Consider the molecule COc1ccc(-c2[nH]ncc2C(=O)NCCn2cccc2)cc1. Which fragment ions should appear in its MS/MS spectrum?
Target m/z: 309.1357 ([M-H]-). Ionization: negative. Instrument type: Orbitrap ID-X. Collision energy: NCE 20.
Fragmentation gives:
**tall, 30-100%** 309.135
**medium, 5-30%** 173.071, 294.111
